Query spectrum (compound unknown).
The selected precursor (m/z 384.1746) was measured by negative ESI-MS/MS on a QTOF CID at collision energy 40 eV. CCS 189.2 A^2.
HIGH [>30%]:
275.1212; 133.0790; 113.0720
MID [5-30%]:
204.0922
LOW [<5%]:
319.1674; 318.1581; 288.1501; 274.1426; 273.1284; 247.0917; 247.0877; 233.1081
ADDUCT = [M+HCOO]-
NEUTRAL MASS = 339.1758
PRECURSOR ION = C18H24F2N3O4-
FORMULA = C17H23F2N3O2
GROUPS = amide, urea, benzene ring, aryl fluoride
SMILES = CC(NC(=O)NCC1(c2ccc(F)cc2)CCC1)C(=O)NCCF
